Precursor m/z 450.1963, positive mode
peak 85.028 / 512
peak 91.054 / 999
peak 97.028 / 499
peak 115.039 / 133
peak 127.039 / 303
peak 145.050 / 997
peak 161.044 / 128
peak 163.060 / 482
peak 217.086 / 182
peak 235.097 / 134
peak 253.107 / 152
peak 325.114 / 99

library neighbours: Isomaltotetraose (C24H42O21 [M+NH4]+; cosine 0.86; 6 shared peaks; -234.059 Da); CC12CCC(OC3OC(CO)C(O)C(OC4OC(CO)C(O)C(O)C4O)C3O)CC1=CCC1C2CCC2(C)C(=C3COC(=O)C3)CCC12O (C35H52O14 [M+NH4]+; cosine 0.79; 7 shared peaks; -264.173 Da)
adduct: [M+NH4]+
formula: C19H28O11
fragments: 145.050 C6H9O4+; 91.054 C7H7+; 85.028 C4H5O2+
class: Organic oxygen compounds > Organooxygen compounds > Carbohydrates and carbohydrate conjugates
smiles: OCC1OC(OCC2OC(OCc3ccccc3)C(O)C(O)C2O)C(O)C(O)C1O
name: Benzyl gentiobioside
reported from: Prunus persica, Prunus cerasus
instrument: Orbitrap ID-X
collision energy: NCE 20
